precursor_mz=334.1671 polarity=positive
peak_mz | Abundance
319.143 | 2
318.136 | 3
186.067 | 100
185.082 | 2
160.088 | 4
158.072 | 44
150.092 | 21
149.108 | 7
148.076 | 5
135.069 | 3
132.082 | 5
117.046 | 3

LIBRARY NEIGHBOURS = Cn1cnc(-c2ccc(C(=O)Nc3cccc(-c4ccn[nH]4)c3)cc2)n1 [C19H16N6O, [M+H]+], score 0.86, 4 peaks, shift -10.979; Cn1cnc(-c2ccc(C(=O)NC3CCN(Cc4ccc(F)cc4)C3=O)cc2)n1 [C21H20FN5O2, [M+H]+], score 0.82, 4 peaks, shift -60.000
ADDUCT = [M+H]+
NEUTRAL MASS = 333.1590
FORMULA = C19H19N5O
PRECURSOR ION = C19H20N5O+
NAME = N-(1-methyl-2,3-dihydro-1H-indol-6-yl)-4-(5-methyl-4H-1,2,4-triazol-3-yl)benzamide
SMILES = Cc1nnc(-c2ccc(C(=O)Nc3ccc4c(c3)N(C)CC4)cc2)[nH]1
INSTRUMENT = Bruker timsTOF Pro 2
COLLISION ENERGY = 40 eV
CCS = 190.3
